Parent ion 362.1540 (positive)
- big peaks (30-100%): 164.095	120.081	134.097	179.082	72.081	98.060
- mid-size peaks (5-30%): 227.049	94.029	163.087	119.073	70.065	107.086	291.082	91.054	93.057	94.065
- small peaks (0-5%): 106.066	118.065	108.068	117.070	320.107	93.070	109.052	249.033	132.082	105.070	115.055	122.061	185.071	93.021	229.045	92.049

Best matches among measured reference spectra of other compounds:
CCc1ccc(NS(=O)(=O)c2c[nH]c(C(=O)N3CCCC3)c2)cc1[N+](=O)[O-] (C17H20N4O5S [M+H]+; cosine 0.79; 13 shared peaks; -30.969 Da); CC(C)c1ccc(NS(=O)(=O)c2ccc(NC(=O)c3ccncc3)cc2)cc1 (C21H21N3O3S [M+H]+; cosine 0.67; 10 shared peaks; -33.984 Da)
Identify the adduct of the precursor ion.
[M+H]+
Identify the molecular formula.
C18H23N3O3S
Present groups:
amide; aniline nitrogen; sulfonamide; benzene ring; pyrrolidine
Please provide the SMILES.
CC(C)c1ccc(NS(=O)(=O)c2c[nH]c(C(=O)N3CCCC3)c2)cc1
Instrument:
Bruker timsTOF Pro 2
Collision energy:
40 eV
CCS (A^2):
191.4
